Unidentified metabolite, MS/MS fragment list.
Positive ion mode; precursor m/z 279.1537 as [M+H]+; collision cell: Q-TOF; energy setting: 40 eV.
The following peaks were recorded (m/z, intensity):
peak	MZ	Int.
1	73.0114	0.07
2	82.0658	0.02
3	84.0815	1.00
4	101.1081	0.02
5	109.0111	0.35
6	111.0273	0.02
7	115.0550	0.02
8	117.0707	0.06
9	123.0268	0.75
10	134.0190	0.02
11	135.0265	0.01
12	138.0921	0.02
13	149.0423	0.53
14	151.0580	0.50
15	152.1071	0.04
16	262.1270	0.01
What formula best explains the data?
C15H22N2OS
Write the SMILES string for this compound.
C(=O)(NC1CCCNC1)C(C)CSc1ccccc1
